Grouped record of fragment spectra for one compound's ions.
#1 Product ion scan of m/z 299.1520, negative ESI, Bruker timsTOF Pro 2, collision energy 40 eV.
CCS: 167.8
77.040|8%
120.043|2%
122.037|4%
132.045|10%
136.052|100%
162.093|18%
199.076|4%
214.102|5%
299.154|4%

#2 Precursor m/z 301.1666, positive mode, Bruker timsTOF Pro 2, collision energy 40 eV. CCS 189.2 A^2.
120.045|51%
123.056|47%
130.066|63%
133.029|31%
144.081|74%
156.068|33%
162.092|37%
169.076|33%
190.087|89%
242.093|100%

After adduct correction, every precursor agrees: 300.1593 from 299.1520 as [M-H]-; 300.1593 from 301.1666 as [M+H]+.
- Which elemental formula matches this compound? C16H20N4O2
- Formula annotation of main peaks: from the [M+H]+ precursor, 242.093 C13H12N3O2+, 190.087 C11H12NO2+, 144.081 C10H10N+, 130.066 C9H8N+, 120.045 C7H6NO+
- What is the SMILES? CCCNC(=O)c1cccc(C(=O)Nc2c(C)n[nH]c2C)c1
